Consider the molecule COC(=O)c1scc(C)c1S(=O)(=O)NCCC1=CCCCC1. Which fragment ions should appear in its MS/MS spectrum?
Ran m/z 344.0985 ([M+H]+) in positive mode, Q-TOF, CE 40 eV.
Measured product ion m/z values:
[218.9787, 100] C7H7O4S2+|[109.1017, 26] C8H13+|[139.9931, 23] C6H4O2S+|[203.9795, 12] C6H6NO3S2+|[215.9785, 12] C7H6NO3S2+|[155.0171, 10] C7H7O2S+|[185.9683, 4] C6H4NO2S2+|[67.0551, 3] C5H7+|[81.0705, 2] C6H9+
CCS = 243.8
